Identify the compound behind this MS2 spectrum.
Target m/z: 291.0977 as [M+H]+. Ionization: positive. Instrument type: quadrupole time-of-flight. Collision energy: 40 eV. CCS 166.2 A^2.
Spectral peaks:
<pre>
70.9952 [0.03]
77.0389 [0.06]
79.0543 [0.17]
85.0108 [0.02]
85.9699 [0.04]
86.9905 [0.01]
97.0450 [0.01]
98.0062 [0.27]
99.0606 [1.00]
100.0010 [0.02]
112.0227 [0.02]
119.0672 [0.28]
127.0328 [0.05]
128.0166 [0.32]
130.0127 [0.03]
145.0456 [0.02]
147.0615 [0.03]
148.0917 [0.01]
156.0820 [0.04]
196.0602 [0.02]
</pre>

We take [M+H]+, so the intact neutral weighs 291.0977 - 1.0073 = 290.0904 Da.
Within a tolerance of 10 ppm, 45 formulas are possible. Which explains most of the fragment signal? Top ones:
C12H16F2N2O2S +1.3 ppm, 100%
C15H15FN2OS +5.2 ppm, 88%
C12H19FN2OS2 -6.4 ppm, 86%
C12H13F3N2O3 +9.0 ppm, 98%
Consensus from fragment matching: C12H16F2N2O2S (+1.3 ppm error, RDBE 5).
How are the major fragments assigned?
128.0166 C5H6NOS+, loss of C7H11F2NO
127.0328 C5H7N2S+, loss of C7H10F2O2
119.0672 C6H9F2+, loss of C6H8N2O2S
99.0606 C6H8F+, loss of C6H9FN2O2S
98.0062 C4H4NS+, loss of C8H13F2NO2
79.0543 C6H7+, loss of C6H10F2N2O2S
77.0389 C6H5+, loss of C6H12F2N2O2S
Explained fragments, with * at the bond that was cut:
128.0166 *Cc1nc(CO)cs1
127.0328 *Cc1csc(CN*)n1
119.0672 *C1CCC(F)(F)CC1
The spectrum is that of 4,4-difluoro-N-{[4-(hydroxymethyl)-1,3-thiazol-2-yl]methyl}cyclohexane-1-carboxamide, C12H16F2N2O2S, SMILES O=C(NCc1nc(CO)cs1)C1CCC(F)(F)CC1.
